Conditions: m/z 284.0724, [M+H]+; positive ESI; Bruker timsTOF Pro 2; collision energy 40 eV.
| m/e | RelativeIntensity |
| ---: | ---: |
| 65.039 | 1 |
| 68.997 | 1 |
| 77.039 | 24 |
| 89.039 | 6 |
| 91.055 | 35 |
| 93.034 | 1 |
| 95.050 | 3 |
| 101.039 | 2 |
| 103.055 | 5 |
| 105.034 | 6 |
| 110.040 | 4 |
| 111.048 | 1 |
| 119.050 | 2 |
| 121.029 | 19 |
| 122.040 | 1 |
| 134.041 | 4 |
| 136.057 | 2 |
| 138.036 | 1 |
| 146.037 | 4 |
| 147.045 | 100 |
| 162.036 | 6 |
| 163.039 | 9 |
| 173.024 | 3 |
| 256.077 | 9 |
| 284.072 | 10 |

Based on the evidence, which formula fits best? C16H10FNO3
Give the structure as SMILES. O=C(Nc1ccccc1F)c1cc(=O)c2ccccc2o1
